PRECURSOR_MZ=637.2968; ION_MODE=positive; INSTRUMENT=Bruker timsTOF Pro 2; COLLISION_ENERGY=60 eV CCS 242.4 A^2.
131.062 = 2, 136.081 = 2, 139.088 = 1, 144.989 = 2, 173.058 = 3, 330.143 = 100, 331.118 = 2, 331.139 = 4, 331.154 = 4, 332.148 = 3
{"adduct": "[2M+Na]+", "neutral_mass": "307.1532", "formula": "C15H21N3O4", "precursor_ion": "C30H42N6NaO8+", "fragments": "330.143 C15H21N3NaO4+", "smiles": "CCOC(=O)C1CCCN(C(=O)c2c(C)c(C)n[nH]c2=O)C1"}
